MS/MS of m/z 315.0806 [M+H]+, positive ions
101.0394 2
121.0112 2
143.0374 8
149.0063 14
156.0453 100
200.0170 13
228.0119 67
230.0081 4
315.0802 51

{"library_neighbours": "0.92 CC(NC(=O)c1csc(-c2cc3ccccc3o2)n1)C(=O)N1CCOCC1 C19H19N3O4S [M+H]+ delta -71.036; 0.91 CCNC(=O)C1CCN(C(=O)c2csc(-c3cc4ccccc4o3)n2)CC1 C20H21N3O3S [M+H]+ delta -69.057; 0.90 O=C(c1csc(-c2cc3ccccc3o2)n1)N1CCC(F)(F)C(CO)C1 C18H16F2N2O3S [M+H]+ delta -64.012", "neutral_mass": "314.0725", "candidate_formulas": "C12H17ClF2O5 (+0.2 ppm), C16H14N2O3S (+2.6 ppm), C12H13F2N4O2P (-3.5 ppm), C17H15O4P (+8.0 ppm), C9H15FN2O9 (-9.0 ppm); 68 CHNOPSFCl formulas within 10 ppm", "formula": "C16H14N2O3S", "groups": "amide; benzene ring; morpholine; furan; thiazole", "smiles": "O=C(c1csc(-c2cc3ccccc3o2)n1)N1CCOCC1", "instrument": "Bruker timsTOF Pro 2", "collision_energy": "20/40/60 eV combined", "ccs": "173.3"}
